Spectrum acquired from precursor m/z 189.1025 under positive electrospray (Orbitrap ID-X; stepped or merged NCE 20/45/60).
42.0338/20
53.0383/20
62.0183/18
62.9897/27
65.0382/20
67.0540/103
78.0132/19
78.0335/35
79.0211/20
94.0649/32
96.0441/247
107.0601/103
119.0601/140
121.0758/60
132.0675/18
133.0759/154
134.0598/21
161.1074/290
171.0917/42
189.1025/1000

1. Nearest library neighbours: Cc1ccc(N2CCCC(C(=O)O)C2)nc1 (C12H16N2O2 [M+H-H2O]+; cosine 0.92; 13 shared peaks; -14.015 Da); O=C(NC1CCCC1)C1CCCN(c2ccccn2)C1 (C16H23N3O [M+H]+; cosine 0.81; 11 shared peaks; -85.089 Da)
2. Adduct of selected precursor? [M+H-H2O]+
3. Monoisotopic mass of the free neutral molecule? 206.1055
4. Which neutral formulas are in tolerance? C11H14N2O2 (+1.3 ppm), C8H15FN2O3 (-4.3 ppm)
5. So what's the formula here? C11H14N2O2
6. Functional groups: carboxylic acid; pyridine; piperidine
7. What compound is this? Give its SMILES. c1ccnc(N2CCCC(C(=O)O)C2)c1
